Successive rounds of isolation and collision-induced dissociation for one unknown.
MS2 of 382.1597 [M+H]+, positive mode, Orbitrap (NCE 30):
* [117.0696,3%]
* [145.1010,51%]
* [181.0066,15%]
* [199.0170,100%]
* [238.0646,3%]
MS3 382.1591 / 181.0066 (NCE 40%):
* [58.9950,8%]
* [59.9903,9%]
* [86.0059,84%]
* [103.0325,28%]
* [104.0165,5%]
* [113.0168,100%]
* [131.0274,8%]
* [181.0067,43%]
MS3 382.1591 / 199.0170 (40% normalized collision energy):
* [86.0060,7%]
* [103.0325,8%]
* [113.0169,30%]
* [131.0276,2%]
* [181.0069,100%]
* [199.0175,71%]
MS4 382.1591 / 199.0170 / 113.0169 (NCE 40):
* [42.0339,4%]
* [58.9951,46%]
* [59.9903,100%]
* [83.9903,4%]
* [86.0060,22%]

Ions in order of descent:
C21H24N3O2S+, minus C14H19N gives C7H5N2O2S+
formula: C21H23N3O2S
smiles: Cc1ccccc1C1CC(N(C(=O)c2cnc3n(c2=O)CCS3)C2CC2)C1
